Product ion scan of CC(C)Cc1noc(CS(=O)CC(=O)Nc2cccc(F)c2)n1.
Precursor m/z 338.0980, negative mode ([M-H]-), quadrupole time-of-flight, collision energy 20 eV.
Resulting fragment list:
99.986	11	C3H2NOS-
110.041	70	C6H5FN-
139.087	4	C7H11N2O-
152.052	19	C8H7FNO-
183.059	76	C8H11N2OS-
185.039	100	C7H9N2O2S-
199.010	10	C8H6FNO2S-
288.115	15
